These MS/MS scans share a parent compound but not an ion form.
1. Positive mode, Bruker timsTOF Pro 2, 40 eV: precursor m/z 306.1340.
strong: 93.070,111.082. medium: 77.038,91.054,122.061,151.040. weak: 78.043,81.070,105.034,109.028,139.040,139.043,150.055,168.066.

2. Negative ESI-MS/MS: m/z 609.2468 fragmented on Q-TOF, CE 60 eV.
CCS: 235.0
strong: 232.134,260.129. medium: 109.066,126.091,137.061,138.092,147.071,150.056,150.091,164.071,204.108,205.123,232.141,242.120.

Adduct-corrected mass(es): 305.1267 from 306.1340 as [M+H]+, 305.1270 from 609.2468 as [2M-H]-.
- Formula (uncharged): C16H19NO5
- Determine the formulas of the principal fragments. from the [M+H]+ precursor, 151.040 C8H7O3+, 122.061 C7H8NO+, 111.082 C7H11O+, 93.070 C7H9+, 91.054 C7H7+
- Candidate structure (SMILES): O=C(O)C1c2ccoc2CCN1C(=O)C1OCC2CCCC21
